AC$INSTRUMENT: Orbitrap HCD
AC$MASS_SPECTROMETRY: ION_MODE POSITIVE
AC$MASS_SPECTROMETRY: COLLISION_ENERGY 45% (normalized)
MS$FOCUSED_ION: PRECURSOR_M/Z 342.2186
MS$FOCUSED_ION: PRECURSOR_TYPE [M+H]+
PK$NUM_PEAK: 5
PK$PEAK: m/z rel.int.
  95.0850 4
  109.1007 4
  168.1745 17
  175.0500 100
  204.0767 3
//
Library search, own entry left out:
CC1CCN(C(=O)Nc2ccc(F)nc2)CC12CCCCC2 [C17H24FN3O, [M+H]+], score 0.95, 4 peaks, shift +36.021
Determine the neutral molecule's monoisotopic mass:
341.2103
Formula:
C20H27N3O2
Main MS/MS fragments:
175.0500 C9H7N2O2+, 168.1745 C11H22N+, 109.1007 C8H13+, 95.0850 C7H11+
2D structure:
O=C1NCc2c(NC(=O)N3CCCC4(CCCCC4)CC3)cccc21
